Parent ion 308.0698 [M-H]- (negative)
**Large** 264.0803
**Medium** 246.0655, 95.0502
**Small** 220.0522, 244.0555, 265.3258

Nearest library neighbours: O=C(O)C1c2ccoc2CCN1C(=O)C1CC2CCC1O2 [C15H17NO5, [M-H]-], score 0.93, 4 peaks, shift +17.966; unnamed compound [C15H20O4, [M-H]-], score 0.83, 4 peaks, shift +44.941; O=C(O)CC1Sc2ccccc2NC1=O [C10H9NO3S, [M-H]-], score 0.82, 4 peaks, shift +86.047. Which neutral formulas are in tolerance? C15H16ClNO4 (+0.9 ppm), C14H8FN7O (-1.2 ppm), C6H15ClF3N7S (+6.6 ppm), C8H12F5N3O4 (+7.4 ppm), C10H13F6NO3 (-9.3 ppm); 56 CHNOPSFCl formulas within 10 ppm. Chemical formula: C15H16ClNO4. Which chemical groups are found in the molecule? carboxylic acid; amide; benzene ring; aryl chloride. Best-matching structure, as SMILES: O=C(O)C(NC(=O)C1CC2CCC1O2)c1ccc(Cl)cc1. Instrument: Bruker timsTOF Pro 2. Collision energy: 20 eV. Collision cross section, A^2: 270.3.
